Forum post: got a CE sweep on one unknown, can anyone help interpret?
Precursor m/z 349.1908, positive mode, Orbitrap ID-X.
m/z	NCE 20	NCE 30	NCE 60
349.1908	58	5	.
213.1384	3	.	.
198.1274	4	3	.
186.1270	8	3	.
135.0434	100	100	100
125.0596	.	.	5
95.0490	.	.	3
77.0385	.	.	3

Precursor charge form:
[M+H]+
What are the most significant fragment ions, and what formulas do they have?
135.0434 C8H7O2+
Write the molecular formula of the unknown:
C22H24N2O2
Canonical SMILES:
CCCn1cc2c3c(cccc31)CN(C(=O)c1ccc(OC)cc1)CC2
